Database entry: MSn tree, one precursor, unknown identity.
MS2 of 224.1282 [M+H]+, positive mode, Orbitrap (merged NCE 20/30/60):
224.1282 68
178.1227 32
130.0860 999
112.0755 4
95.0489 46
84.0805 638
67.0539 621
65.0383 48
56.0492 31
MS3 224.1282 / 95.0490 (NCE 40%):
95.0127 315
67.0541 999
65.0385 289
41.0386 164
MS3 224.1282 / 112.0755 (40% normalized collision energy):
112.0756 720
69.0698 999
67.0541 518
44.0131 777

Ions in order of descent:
C12H18NO3+, minus C6H11NO2 gives C6H7O+
C12H18NO3+, minus C6H8O2 gives C6H10NO+
Which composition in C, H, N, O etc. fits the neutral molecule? C12H17NO3. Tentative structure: C1CCCC(C(=O)O)N1C(=O)C1CC=CC1.
